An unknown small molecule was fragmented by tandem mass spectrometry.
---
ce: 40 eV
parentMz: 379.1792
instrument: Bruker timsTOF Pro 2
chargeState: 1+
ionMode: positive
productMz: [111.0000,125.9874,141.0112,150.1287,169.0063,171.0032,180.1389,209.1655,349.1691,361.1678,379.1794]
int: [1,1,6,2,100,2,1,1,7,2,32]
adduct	[M+H]+
formula	C20H27ClN2O3
smiles	CCN1CC2(CCN(C(=O)c3ccc(Cl)c(OC)c3)CC2)C2COCC21
